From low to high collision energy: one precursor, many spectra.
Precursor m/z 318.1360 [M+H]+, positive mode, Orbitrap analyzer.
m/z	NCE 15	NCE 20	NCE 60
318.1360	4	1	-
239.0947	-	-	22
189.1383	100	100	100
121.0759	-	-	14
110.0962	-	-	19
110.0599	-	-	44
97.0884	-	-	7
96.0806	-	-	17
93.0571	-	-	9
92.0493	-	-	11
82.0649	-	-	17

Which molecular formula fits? C17H20ClN3O
Proposed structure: Clc1cnccc1OCC1CCN(Cc2ccccn2)CC1
